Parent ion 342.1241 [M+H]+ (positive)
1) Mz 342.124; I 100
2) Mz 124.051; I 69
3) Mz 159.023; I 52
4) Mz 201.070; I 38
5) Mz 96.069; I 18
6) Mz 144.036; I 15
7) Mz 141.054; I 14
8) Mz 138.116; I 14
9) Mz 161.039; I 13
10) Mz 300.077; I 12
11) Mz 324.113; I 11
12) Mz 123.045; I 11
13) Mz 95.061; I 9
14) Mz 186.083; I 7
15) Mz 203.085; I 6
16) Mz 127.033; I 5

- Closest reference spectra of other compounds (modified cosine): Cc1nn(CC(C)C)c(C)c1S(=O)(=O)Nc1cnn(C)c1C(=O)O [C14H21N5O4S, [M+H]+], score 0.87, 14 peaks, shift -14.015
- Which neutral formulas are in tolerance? C14H20F4NO2P (+0.1 ppm), C13H25ClNO5P (+2.7 ppm), C13H19N5O4S (+3.1 ppm), C10H15N9O5 (-8.2 ppm); 63 CHNOPSFCl formulas within 10 ppm
- Which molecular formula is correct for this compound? C13H19N5O4S
- What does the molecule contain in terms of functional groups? carboxylic acid; sulfonamide; pyrazole
- Annotated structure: n1cc(NS(=O)(=O)c2c(C)nn(C(C)C)c2C)c(C(=O)O)n1C
- Instrument: Bruker timsTOF Pro 2
- Collision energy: 20/40/60 eV combined
- Collision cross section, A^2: 173.7
